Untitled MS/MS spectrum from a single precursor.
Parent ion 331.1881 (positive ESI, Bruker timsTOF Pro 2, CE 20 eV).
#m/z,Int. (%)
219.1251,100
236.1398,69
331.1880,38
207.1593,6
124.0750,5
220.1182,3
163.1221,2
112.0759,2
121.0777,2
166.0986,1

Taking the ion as [M+H]+, the neutral mass is 331.1881 - 1.0073 = 330.1808 Da.
Elemental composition C16H22N6O2 (+1.2 ppm, RDBE 9), picked from 36 formulas within 10 ppm.
Given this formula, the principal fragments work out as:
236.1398 C12H18N3O2+, loss of C4H5N3
219.1251 C11H15N4O+, loss of C5H8N2O
207.1593 C11H19N4+, loss of C5H4N2O2
124.0750 C7H10NO+, loss of C9H13N5O
Annotation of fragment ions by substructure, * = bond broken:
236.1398 *C(=O)C1CCN(Cc2noc(C(C)C)n2)CC1
219.1251 *CN1CCC(C(=O)Nc2ncccn2)CC1
124.0750 *CN1CCC(C(*)=O)CC1
All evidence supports C16H22N6O2 with the connectivity CC(C)c1nc(CN2CCC(C(=O)Nc3ncccn3)CC2)no1.
